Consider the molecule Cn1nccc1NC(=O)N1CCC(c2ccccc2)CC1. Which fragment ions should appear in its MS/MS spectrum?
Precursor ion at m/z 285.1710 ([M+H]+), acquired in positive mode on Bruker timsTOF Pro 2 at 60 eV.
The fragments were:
High (above 30% of base peak)	124.0510 91.0543 96.0557
Mid (5-30%)	115.0546 117.0699 105.0698 129.0704 130.0775 83.0243 81.0449 128.0625 103.0546 109.0276 69.0448
Low (below 5%)	69.0083 77.0385 97.0393
Ion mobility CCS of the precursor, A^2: 177.4
